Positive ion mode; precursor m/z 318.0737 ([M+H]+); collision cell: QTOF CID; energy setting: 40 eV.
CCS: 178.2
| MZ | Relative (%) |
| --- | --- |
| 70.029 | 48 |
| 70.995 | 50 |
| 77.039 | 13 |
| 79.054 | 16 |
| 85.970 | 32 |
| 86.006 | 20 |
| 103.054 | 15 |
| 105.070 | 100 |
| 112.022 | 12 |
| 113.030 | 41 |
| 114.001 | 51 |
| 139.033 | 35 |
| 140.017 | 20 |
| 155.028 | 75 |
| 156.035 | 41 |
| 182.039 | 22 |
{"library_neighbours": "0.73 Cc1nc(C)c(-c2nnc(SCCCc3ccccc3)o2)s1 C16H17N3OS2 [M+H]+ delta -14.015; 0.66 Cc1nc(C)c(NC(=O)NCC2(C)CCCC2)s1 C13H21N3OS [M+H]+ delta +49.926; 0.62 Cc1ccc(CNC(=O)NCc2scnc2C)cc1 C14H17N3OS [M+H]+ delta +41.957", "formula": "C15H15N3OS2", "smiles": "Cc1nc(C)c(-c2nnc(SCCc3ccccc3)o2)s1"}
